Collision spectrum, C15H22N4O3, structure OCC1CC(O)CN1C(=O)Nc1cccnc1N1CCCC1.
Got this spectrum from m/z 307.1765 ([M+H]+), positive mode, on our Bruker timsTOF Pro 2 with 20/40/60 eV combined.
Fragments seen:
intense [over 30%]: m/z 190.0987 148.0513
moderate [5 to 30%]: m/z 307.1776 120.0563 136.0514 188.0829 118.0869
faint [up to 5%]: m/z 119.0246
